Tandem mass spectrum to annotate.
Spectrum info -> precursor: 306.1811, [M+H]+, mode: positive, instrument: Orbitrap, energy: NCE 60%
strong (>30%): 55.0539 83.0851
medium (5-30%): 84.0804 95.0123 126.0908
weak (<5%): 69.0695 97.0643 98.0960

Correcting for [M+H]+, the parent compound comes out at 306.1811 - 1.0073 = 305.1738 Da.
8 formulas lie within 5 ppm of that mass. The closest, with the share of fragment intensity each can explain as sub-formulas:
C16H23N3O3 -0.4 ppm, 100%
C11H24ClN7O +2.4 ppm, 100%
C9H23N9OS -2.6 ppm, 88%
C10H24N7O2P +3.0 ppm, 100%
C9H20FN9O2 +4.7 ppm, 100%
Fragment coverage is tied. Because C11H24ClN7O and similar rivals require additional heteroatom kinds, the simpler C16H23N3O3 is chosen (-0.4 ppm; RDBE 7).
How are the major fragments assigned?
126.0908 C7H12NO+, loss of C9H12N2O2
97.0643 C6H9O+, loss of C10H15N3O2
95.0123 C5H3O2+, loss of C11H21N3O
84.0804 C5H10N+, loss of C11H14N2O3; tetrahydropyridinium (piperidine type)
83.0851 C6H11+, loss of C10H13N3O3
69.0695 C5H9+, loss of C11H15N3O3
55.0539 C4H7+, loss of C12H17N3O3
Here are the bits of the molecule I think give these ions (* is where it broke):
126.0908 *C(=O)N1CCC(C)CC1
95.0123 *C(=O)c1ccco1
84.0804 *C1CCN(*)CC1
83.0851 *CCC(C)CC*
The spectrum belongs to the C16H23N3O3 compound CC1CCN(C(=O)N2CCN(C(=O)c3ccco3)CC2)CC1.
